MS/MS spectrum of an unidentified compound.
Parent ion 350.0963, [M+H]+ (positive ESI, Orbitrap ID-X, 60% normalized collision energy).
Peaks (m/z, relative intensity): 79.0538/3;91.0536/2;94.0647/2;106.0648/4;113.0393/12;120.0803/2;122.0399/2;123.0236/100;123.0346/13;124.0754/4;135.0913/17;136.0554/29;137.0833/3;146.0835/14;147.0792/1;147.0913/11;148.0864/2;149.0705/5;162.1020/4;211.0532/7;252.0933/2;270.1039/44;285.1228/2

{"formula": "C16H16FN3O3S", "smiles": "Cc1cc2c(cc1NC(=O)c1cccc(F)c1)N(C)S(=O)(=O)N2C"}
